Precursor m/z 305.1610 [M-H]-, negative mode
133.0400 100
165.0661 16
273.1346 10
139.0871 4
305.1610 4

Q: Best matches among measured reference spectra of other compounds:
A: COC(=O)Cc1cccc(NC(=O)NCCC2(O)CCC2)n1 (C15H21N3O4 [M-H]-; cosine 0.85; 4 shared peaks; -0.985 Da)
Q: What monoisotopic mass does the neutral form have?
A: 306.1692
Q: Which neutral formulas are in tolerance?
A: C10H23ClN8O (-0.2 ppm), C15H25ClF2N2 (+2.8 ppm), C15H22N4O3 (-3.0 ppm), C13H21F3N4O (+5.0 ppm); 9 CHNOPSFCl formulas within 5 ppm
Q: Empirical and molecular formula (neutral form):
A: C15H22N4O3
Q: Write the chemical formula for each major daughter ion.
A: 273.1346 C14H17N4O2-, 165.0661 C8H9N2O2-, 139.0871 C7H11N2O-, 133.0400 C7H5N2O-
Q: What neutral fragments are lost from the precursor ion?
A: CH4O (methanol) to 273.1346
Q: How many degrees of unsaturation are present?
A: 7
Q: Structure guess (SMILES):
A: CNC1(CNC(=O)Nc2cccc(NC(=O)OC)c2)CCC1
Q: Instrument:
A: Orbitrap ID-X
Q: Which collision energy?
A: 15% (normalized)
